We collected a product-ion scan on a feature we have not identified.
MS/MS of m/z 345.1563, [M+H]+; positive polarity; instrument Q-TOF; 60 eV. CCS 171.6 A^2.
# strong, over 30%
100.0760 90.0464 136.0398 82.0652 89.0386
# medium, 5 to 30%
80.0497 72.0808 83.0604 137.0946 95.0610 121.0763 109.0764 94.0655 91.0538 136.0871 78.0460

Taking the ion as [M+H]+, the neutral mass is 345.1563 - 1.0073 = 344.1490 Da.
Candidates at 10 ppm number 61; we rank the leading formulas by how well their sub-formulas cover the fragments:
C10H20N10O2S -0.3 ppm, 100%
C17H20N4O4 +1.7 ppm, 100%
C14H21FN4O5 -1.7 ppm, 100%
Candidate C17H20N4O4 preferred (+1.7 ppm, RDBE 10); candidates such as C10H20N10O2S achieve the same coverage only with more heteroatom kinds.
Product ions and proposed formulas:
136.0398 C7H6NO2+, loss of C10H15N3O2
100.0760 C5H10NO+, loss of C12H11N3O3; methylene-morpholinium
95.0610 C5H7N2+, loss of C12H14N2O4
90.0464 C7H6+, loss of C10H15N4O4
89.0386 C7H5+, loss of C10H16N4O4
83.0604 C4H7N2+, loss of C13H14N2O4
82.0652 C5H8N+, loss of C12H13N3O4
80.0497 C5H6N+, loss of C12H15N3O4
72.0808 C4H10N+, loss of C13H11N3O4
These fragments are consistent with 1-[2-methyl-2-(1-methyl-1H-pyrazol-4-yl)morpholin-4-yl]-2-(3-nitrophenyl)ethan-1-one, C17H20N4O4 (Cn1cc(C2(C)CN(C(=O)Cc3cccc([N+](=O)[O-])c3)CCO2)cn1).
